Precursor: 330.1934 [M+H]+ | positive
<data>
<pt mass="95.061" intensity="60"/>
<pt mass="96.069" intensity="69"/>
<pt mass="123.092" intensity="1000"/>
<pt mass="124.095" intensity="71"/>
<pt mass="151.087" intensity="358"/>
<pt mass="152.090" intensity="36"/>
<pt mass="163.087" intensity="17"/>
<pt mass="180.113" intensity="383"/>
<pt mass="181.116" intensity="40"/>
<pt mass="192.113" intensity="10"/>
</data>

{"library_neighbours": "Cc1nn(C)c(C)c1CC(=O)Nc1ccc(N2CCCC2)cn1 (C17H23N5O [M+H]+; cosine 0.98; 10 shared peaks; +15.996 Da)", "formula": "C17H23N5O2", "fragments": "180.113 C9H14N3O+; 151.087 C8H11N2O+; 123.092 C7H11N2+; 96.069 C5H8N2+; 95.061 C5H7N2+", "name": "N-[5-(morpholin-4-yl)pyridin-2-yl]-2-(1,3,5-trimethyl-1H-pyrazol-4-yl)acetamide", "smiles": "Cc1nn(C)c(C)c1CC(=O)Nc1ccc(N2CCOCC2)cn1", "instrument": "Bruker timsTOF Pro 2", "collision_energy": "40 eV", "ccs": "187.3"}
